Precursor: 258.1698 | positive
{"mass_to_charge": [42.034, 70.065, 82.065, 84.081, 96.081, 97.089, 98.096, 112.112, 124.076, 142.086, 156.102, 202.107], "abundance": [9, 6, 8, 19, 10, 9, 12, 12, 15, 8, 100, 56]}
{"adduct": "[M+H]+", "candidate_formulas": "C13H23NO4 (-0.7 ppm), C14H24FNS (+4.6 ppm)", "formula": "C13H23NO4", "precursor_ion": "C13H24NO4+", "fragments": "202.107 C9H16NO4+; 156.102 C8H14NO2+; 124.076 C7H10NO+; 112.112 C7H14N+; 84.081 C5H10N+", "diagnostic_ions": "84.081 = tetrahydropyridinium (piperidine type)", "smiles": "COC(=O)C1(C)CCCN(C(=O)OC(C)(C)C)C1", "instrument": "Orbitrap ID-X, MSn scans merged into one pseudo-MS2", "collision_energy": "stepped or merged NCE 20/30/40/60"}
